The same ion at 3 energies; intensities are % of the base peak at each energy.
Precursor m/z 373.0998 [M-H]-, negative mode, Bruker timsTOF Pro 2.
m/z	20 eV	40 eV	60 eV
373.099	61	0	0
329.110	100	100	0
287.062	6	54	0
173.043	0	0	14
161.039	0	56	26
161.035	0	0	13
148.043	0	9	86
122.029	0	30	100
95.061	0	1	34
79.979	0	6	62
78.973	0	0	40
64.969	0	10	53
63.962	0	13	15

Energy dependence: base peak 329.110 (C15H22ClN2O2S-) at low CE -> 122.029 (C3H8NO2S-) at high CE.
From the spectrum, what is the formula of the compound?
C16H23ClN2O4S
Predicted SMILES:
CCCS(=O)(=O)NC1CCN(Cc2c(Cl)cccc2C(=O)O)CC1
